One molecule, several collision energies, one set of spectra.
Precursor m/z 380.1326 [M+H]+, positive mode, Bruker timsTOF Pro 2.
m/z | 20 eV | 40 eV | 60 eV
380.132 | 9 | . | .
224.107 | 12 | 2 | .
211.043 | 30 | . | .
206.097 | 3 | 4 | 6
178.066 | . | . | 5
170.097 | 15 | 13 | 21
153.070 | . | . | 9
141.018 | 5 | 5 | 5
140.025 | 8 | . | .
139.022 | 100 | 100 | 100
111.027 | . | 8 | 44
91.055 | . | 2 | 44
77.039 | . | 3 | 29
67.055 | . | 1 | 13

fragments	224.107 C15H14NO+, 211.043 C10H11O3S+, 170.097 C12H12N+, 139.022 C7H7OS+, 111.027 C6H7S+, 91.055 C7H7+, 77.039 C6H5+
formula	C22H21NO3S
smiles	Cc1ccc(S(=O)(=O)CCC(=O)Nc2ccccc2-c2ccccc2)cc1
